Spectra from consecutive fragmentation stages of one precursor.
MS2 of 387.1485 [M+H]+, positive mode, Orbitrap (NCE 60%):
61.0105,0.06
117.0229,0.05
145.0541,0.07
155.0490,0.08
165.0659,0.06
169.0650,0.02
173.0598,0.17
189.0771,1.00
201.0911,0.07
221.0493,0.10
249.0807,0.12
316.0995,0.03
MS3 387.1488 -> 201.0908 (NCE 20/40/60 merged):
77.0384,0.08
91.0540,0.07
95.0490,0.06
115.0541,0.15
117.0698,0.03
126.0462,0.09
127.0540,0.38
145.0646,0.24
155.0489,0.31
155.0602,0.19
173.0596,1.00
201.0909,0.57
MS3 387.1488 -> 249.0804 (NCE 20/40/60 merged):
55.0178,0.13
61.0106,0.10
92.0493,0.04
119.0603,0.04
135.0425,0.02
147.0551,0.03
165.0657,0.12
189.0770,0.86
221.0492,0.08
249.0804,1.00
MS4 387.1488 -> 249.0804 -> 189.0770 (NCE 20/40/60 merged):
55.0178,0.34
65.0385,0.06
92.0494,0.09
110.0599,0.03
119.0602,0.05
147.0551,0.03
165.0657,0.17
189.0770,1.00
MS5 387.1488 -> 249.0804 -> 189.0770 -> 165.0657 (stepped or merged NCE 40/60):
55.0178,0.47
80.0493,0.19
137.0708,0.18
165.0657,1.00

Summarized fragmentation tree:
C19H23N4O3S+ -(C6H10N4OS)-> C13H13O2+
C19H23N4O3S+ -(C8H10O2)-> C11H13N4OS+ -(C2H4S)-> C9H9N4O+
{"formula": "C19H22N4O3S", "smiles": "CCOc1cc(C2C3=C(CCCC3=O)Nc3nc(SCC)nn32)ccc1O"}
